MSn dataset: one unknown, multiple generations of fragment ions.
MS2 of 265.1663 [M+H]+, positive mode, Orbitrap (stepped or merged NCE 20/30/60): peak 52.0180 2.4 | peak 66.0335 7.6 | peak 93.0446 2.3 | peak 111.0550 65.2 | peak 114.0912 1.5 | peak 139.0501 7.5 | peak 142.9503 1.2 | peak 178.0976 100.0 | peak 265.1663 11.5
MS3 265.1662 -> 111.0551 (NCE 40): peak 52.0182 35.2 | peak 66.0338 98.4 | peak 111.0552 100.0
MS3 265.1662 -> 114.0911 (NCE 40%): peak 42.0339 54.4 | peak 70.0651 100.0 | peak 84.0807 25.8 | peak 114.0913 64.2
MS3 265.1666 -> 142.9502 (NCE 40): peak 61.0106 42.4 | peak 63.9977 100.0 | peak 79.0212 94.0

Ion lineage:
C13H21N4O2+ -(C8H14N2O)-> C5H7N2O+
C13H21N4O2+ -(C7H9N3O)-> C6H12NO+
Formula: C13H20N4O2
Smiles: C1COCCN1CCN(C)C(=O)c1cnc(C)cn1
Name: N,5-dimethyl-N-[2-(morpholin-4-yl)ethyl]pyrazine-2-carboxamide
